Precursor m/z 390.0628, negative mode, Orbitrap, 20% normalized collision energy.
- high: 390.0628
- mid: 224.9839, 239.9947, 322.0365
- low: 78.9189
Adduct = [M-H]-
Formula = C16H16F3NO5S
Fragments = 322.0365 C12H11F3NO4S-, 239.9947 C7H5F3NO3S-, 224.9839 C7H4F3O3S-
Smiles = O=S(=O)(NCC(O)(c1ccco1)C1CC1)c1ccc(OC(F)(F)F)cc1
